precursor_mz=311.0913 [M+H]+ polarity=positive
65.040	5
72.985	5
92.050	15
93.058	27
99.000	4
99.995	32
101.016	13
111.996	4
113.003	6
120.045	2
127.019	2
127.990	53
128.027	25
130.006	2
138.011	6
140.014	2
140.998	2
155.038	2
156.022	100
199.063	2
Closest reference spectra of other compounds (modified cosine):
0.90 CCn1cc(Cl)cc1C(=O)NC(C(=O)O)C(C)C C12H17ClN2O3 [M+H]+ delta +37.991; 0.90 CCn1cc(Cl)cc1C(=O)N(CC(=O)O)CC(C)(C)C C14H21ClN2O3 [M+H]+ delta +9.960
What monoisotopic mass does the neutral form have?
310.0833
Candidate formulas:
C13H15ClN4O3 (+2.4 ppm), C12H20Cl2N2O3 (-3.5 ppm), C12H12F2N6S (+9.0 ppm), C17H15N2O2P (-10.0 ppm); 64 CHNOPSFCl formulas within 10 ppm
Assigned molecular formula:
C13H15ClN4O3
What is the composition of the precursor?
C13H16ClN4O3+
Double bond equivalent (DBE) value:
8
Functional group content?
carboxylic acid, amide, imidazole, aryl chloride
Canonical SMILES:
CCn1cc(Cl)cc1C(=O)NCCn1cnc(C(=O)O)c1
Name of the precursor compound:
1-{2-[(4-chloro-1-ethyl-1H-pyrrol-2-yl)formamido]ethyl}-1H-imidazole-4-carboxylic acid
Which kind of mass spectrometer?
Bruker timsTOF Pro 2
Collision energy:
60 eV
CCS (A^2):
173.2
